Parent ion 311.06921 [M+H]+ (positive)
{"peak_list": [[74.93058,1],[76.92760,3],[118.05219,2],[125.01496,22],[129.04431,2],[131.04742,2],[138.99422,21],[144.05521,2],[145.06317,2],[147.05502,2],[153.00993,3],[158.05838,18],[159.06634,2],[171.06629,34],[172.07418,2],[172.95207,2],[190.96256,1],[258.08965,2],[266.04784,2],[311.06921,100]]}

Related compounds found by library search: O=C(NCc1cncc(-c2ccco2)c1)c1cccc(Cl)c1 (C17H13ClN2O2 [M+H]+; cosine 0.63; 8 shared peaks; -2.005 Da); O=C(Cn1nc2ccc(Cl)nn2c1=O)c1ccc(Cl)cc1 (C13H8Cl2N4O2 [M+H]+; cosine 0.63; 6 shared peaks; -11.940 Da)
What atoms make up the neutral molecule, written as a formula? C16H11ClN4O
Assigned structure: c1nc2n(CC(=O)c3ccc(Cl)cc3)c3ccccc3n2n1
Instrument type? Orbitrap ID-X
Energy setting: merged NCE 20/45/60
